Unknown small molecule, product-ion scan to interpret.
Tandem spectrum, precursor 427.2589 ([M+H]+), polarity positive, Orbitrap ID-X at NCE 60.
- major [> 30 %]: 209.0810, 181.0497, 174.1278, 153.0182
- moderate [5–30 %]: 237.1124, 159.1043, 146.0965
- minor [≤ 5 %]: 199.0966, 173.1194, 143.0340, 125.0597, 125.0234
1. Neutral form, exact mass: 426.2519
2. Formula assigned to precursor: C25H35N2O4+
3. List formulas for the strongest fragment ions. 209.0810 C11H13O4+, 174.1278 C12H16N+, 146.0965 C10H12N+
4. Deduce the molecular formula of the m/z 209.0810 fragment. C11H13O4+
5. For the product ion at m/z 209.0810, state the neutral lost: C14H22N2
6. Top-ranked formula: C25H34N2O4
7. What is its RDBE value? 10
8. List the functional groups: amide; aniline nitrogen; benzene ring
9. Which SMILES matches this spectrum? CCOc1cc(C(=O)NCCc2ccc3c(c2)CCCN3C)cc(OCC)c1OCC
